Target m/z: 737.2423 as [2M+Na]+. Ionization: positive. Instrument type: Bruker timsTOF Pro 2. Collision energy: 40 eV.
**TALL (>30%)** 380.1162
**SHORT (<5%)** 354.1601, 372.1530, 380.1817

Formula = C17H19N5O2S
